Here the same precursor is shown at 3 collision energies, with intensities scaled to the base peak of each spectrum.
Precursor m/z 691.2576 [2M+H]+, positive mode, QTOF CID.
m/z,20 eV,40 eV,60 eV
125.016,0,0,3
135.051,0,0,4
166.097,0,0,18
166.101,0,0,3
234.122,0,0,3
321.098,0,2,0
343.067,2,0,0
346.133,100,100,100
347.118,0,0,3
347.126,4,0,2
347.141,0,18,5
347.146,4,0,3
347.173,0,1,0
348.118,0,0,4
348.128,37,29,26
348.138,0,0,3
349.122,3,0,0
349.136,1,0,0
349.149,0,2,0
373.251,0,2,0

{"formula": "C18H20ClN3O2", "smiles": "Cn1nc2c(cc1=O)CN(C(=O)CCCc1ccccc1Cl)CC2"}
